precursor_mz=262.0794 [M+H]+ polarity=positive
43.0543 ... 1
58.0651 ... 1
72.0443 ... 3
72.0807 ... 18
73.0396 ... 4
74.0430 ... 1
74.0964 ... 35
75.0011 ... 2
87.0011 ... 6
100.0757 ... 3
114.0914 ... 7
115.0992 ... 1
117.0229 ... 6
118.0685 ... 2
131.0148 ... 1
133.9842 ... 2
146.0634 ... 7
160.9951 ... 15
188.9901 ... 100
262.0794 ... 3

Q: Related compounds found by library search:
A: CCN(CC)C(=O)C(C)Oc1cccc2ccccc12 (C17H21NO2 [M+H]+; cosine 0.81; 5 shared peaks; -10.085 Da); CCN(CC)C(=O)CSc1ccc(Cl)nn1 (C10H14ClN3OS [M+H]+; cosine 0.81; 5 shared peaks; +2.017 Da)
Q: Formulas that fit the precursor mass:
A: C8H15N5OS2 (+1.2 ppm), C5H11ClF3N7 (+1.8 ppm), C13H9F2N3O (+2.9 ppm); 11 CHNOPSFCl formulas within 5 ppm
Q: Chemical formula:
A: C8H15N5OS2
Q: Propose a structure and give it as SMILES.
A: CCN(CC)C(=O)CSc1n[nH]c(=S)n1N
Q: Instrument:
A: Orbitrap ID-X
Q: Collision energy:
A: 30% (normalized)
